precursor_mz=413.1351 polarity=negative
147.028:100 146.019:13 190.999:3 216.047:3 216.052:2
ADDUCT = [M-H]-
FORMULA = C22H26N2O2S2
NAME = N-{2-[ethyl(2-methylphenyl)amino]ethyl}-3-(methanesulfinylmethyl)-1-benzothiophene-2-carboxamide
SMILES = CCN(CCNC(=O)c1sc2ccccc2c1CS(C)=O)c1ccccc1C
INSTRUMENT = Bruker timsTOF Pro 2
COLLISION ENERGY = 40 eV
CCS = 204.0
